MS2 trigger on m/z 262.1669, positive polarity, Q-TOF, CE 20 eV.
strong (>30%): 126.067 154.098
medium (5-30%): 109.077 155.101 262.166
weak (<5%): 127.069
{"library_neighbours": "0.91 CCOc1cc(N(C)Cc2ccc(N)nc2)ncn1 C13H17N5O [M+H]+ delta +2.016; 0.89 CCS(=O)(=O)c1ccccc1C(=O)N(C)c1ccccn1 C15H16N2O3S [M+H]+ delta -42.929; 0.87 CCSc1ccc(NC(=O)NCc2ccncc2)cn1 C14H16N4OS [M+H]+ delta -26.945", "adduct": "[M+H]+", "formula": "C13H19N5O", "groups": "pyrazole; pyrimidine", "smiles": "Cn1cc(C(C)N(C)c2cc(OCC)ncn2)cn1"}
